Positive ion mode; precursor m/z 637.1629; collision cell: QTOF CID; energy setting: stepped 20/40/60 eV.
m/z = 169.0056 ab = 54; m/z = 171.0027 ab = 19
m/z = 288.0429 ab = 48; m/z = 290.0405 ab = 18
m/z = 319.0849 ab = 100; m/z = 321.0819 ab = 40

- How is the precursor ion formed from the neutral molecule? [2M+H]+
- Anyone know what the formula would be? C16H15ClN2O3
- What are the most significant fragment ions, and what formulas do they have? 319.0849 C16H16ClN2O3+; 288.0429 C15H11ClNO3+; 169.0056 C8H6ClO2+
- Groups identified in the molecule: amide; methoxy; benzene ring; aryl chloride
- Suggested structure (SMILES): CNC(=O)c1cccc(NC(=O)c2cc(Cl)ccc2OC)c1
